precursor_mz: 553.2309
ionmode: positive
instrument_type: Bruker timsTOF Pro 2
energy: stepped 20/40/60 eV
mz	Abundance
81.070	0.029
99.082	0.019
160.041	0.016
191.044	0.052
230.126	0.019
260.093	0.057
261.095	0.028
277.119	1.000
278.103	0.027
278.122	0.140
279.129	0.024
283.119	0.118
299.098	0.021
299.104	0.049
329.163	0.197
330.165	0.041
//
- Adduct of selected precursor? [2M+H]+
- From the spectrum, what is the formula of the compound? C14H16N2O4
- Major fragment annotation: 277.119 C14H17N2O4+; 260.093 C14H14NO4+; 191.044 C9H7N2O3+
- Substance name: 5-[(oxan-3-yl)methoxy]-1,3-benzoxazole-2-carboxamide
- Suggested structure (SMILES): NC(=O)c1nc2cc(OCC3CCCOC3)ccc2o1
